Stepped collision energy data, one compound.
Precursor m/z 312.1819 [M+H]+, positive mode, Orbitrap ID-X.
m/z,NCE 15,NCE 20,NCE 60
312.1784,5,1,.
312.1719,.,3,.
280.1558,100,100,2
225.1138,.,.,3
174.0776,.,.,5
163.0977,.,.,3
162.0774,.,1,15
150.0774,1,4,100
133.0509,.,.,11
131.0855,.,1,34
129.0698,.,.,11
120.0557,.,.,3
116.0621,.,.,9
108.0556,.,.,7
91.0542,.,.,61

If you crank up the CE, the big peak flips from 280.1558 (C16H18N5+) to 150.0774 (C6H8N5+).
Fragment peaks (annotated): 280.1558 C16H18N5+, 162.0774 C7H8N5+, 150.0774 C6H8N5+, 133.0509 C6H5N4+, 131.0855 C10H11+, 129.0698 C10H9+, 91.0542 C7H7+. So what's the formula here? C17H21N5O. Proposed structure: CCC(CNc1ncnc2c1ncn2C)(OC)c1ccccc1.
